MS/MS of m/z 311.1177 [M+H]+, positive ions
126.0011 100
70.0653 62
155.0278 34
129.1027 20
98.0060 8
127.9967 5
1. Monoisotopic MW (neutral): 310.1100
2. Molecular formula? C13H18N4O3S
3. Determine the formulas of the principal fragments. 155.0278 C6H7N2OS+; 129.1027 C6H13N2O+; 126.0011 C5H4NOS+; 98.0060 C4H4NS+; 70.0653 C4H8N+
4. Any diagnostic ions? 70.0653 = pyrrolinium (proline/pyrrolidine immonium)
5. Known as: 5-methyl-N-{2-[2-(methylcarbamoyl)pyrrolidin-1-yl]-2-oxoethyl}-1,2-thiazole-3-carboxamide
6. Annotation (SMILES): CNC(=O)C1CCCN1C(=O)CNC(=O)c1cc(C)sn1
7. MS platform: Bruker timsTOF Pro 2
8. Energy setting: 40 eV
9. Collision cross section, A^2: 171.6
